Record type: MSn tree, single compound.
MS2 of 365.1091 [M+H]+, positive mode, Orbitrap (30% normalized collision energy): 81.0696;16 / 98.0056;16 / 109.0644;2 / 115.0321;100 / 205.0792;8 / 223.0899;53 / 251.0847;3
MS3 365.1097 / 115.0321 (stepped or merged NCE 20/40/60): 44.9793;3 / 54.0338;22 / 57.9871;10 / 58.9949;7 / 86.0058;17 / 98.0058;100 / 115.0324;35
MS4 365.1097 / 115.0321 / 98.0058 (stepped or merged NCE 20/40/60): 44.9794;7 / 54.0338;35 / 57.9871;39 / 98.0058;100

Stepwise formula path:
C16H21N4O2S2+, minus C12H14N2O2S gives C4H7N2S+, minus H3N gives C4H4NS+
Formula	C16H20N4O2S2
Smiles	c1cnc(CNC(=O)C2CCC(C(=O)NCc3nccs3)CC2)s1
